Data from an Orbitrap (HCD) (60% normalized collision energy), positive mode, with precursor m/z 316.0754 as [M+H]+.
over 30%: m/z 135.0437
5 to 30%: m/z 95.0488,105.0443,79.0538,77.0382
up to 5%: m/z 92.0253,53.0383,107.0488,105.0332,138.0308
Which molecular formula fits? C15H13N3O3S
Structure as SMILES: COc1ccccc1C(=O)Nc1nnc(Cc2cccs2)o1
